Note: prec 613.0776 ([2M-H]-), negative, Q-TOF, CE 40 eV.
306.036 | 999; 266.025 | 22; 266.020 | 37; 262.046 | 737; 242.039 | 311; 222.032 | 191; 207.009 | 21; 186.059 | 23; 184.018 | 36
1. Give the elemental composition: C12H12ClF2NO4
2. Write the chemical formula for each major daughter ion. 242.039 C11H10ClFNO2-; 222.032 C11H9ClNO2-; 184.018 C8H7ClNO2-
3. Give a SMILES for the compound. FC(F)CC(NC(=O)c1ccc(Cl)c(OC)c1)C(=O)O
